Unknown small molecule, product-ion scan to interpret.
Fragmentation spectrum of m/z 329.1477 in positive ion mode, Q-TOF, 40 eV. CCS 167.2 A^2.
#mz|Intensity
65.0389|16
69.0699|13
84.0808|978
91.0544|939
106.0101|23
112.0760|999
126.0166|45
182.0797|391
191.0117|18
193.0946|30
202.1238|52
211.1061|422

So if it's [M+H]+, the molecule itself is 329.1477 - 1.0073 = 328.1404 Da.
Searched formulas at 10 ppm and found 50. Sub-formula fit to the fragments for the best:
C11H17FN8O3 -1.0 ppm, 100%
C16H19F3N2O2 +1.7 ppm, 100%
C9H16F4N8O +6.4 ppm, 100%
NOTE: C16H19F3N2O2 and C11H17FN8O3 tie on coverage -> reporting C16H19F3N2O2 (+1.7 ppm, RDBE 7)
Fragment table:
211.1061 C8H14F3N2O+, loss of C8H6O
182.0797 C7H11F3NO+, loss of C9H9NO
112.0760 C6H10NO+, loss of C10H10F3NO
91.0544 C7H7+, loss of C9H13F3N2O2; benzyl/tropylium
84.0808 C5H10N+, loss of C11H10F3NO2; tetrahydropyridinium (piperidine type)
We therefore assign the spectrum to c1(CC(=O)N2CCCC(C(=O)NCC(F)(F)F)C2)ccccc1, a compound of formula C16H19F3N2O2.
This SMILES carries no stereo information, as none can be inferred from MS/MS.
